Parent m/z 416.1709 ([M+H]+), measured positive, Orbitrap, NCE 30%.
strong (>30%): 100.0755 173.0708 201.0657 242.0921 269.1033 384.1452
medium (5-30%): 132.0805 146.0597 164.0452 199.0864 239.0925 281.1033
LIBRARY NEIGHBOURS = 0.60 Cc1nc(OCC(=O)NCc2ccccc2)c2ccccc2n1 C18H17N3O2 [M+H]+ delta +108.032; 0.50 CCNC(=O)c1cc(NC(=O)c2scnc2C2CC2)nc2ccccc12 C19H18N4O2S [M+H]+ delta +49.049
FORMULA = C23H21N5O3
FRAGMENTS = 384.1452 C22H18N5O2+; 269.1033 C14H13N4O2+; 164.0452 C7H6N3O2+; 146.0597 C9H8NO+; 132.0805 C9H10N+
SMILES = COCc1cc2nn(CC(=O)N3CCc4ccccc43)c(=O)n2c(-c2ccccc2)n1
